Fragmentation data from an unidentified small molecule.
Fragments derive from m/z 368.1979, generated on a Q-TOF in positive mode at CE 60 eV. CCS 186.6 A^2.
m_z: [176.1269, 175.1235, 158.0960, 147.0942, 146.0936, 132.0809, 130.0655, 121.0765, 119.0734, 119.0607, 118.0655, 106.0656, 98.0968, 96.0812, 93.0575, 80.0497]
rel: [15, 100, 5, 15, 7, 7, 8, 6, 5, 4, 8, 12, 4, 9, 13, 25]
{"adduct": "[M+H]+", "formula": "C21H25N3O3", "smiles": "O=C(NCC1COc2ccccc2O1)N1CCCCCC1c1ccncc1"}
